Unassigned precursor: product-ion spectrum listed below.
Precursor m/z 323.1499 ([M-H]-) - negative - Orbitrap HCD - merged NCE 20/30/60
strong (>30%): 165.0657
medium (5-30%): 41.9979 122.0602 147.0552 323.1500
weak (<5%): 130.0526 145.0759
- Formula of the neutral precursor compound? C18H20N4O2
- Propose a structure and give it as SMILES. Cc1cc(C)c(C(=O)NCCc2nc3ccccc3n2C)c(=O)[nH]1
